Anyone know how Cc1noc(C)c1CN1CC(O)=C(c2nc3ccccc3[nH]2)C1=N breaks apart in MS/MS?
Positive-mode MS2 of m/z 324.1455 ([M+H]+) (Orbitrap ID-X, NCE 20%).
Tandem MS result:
high (30-100%) at m/z 215.0926	324.1450.
mid (5-30%) at m/z 110.0599.
